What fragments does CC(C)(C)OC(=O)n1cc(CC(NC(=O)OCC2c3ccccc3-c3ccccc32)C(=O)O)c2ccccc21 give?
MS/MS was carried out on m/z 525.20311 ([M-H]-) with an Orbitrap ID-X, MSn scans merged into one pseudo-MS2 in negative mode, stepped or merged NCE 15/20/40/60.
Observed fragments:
+++ over 30%: 329.11306 303.13392 203.08213 116.05039 | ++ 5 to 30%: 74.02453 142.06599 158.06091 100.00380 129.05820 41.99831 159.09252 72.00883 | + up to 5%: 185.07169 186.05568 229.06132 73.06560 286.10744
